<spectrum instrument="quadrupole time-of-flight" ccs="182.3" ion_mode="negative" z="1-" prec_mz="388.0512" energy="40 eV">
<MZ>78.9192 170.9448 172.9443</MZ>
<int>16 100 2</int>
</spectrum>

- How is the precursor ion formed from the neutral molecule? [M+HCOO]-
- What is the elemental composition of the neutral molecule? C13H18BrN3O3
- Structure, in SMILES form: Brc1ccccc1OC(C)CNC(=O)CNC(=O)NC
